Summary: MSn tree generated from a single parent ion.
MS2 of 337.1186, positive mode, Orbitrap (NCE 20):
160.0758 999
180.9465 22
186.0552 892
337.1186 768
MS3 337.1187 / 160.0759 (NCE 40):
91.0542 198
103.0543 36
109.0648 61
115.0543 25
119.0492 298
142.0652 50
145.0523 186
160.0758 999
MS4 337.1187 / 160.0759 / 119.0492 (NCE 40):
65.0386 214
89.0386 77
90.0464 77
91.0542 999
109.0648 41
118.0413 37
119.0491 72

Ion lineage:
C19H17N2O4+, minus C9H7NO3 gives C10H10NO+, minus C2H3N gives C8H7O+
Which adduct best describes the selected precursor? [M+H]+
Q: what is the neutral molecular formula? C19H16N2O4
Resolved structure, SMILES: Cn1cc(C(=O)Nc2ccc3c(c2)OCCO3)c2ccccc2c1=O
Structure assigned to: CeMMEC1
